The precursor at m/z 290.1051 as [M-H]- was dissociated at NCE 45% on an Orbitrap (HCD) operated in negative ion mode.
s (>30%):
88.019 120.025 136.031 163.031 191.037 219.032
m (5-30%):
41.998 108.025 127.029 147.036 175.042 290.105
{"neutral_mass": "291.1132", "formula": "C13H14FN5O2", "smiles": "O=C(NCC(=O)N1CCCC1)c1cc(F)cc2n[nH]nc12"}
